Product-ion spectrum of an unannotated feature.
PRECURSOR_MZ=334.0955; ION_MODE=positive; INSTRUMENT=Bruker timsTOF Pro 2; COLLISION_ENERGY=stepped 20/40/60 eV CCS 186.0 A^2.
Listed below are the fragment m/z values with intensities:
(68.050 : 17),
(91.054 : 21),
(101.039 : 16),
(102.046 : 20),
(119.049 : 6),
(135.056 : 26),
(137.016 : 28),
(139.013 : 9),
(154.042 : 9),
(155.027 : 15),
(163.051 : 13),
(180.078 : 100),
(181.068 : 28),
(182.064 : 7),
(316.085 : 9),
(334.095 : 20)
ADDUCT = [M+H]+
DIAGNOSTIC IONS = 91.054 = benzyl/tropylium
FORMULA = C16H16ClN3O3
RDBE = 10
GROUPS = amide; alcohol; benzene ring; pyrimidine; aryl chloride
SMILES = O=C(NC(CO)c1cccc(Cl)c1)c1cc(=O)[nH]c(C2CC2)n1
NAME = N-[1-(3-chlorophenyl)-2-hydroxyethyl]-2-cyclopropyl-6-oxo-1,6-dihydropyrimidine-4-carboxamide
